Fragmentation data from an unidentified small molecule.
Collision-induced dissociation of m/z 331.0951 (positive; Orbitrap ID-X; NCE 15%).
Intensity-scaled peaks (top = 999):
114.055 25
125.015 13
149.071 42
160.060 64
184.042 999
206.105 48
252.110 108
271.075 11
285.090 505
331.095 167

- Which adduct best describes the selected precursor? [M+H]+
- Best-fit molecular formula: C13H18N2O6S
- Structure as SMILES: COC(C)(C(=O)O)C(=O)NCc1ccccc1NS(C)(=O)=O
